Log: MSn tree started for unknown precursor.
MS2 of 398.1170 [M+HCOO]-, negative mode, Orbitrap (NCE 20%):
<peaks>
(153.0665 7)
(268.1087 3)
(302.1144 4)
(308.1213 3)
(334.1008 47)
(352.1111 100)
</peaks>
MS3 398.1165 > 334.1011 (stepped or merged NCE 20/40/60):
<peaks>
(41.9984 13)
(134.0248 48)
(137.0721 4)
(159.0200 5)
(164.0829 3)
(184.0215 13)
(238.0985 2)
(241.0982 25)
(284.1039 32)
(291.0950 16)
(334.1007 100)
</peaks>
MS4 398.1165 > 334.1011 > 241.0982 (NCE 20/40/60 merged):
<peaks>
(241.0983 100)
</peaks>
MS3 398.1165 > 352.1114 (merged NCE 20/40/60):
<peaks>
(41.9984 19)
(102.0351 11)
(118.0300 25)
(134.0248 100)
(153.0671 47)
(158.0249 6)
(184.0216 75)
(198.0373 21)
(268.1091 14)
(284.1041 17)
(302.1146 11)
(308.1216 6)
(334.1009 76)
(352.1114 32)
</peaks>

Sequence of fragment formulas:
C17H18F2N3O6- -(CH4O3)-> C16H14F2N3O3- -(C2HF2NO)-> C14H13N2O2-
C17H18F2N3O6- -(CH2O2)-> C16H16F2N3O4-
formula: C16H17F2N3O4
smiles: NC(=O)C1(NC(=O)CN2C(=O)C(F)(F)Oc3ccccc32)CCCC1
